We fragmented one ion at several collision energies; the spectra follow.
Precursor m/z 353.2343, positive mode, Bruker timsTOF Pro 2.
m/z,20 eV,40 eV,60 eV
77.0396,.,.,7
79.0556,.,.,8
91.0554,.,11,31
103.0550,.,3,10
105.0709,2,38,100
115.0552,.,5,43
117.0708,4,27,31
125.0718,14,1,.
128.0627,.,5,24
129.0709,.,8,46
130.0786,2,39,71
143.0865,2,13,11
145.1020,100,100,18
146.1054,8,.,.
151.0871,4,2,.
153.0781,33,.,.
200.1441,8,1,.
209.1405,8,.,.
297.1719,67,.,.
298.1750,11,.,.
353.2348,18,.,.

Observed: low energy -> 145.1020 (C11H13+) base peak; high energy -> 105.0709 (C8H9+) base peak.
ADDUCT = [M+H]+
FRAGMENTS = 297.1719 C17H21N4O+; 153.0781 C6H9N4O+; 145.1020 C11H13+; 143.0865 C11H11+; 130.0786 C10H10+; 129.0709 C10H9+; 128.0627 C10H8+; 117.0708 C9H9+
FORMULA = C21H28N4O
SMILES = Cc1ccccc1C1CC(N(C(=O)c2cn(C(C)(C)C)nn2)C2CC2)C1
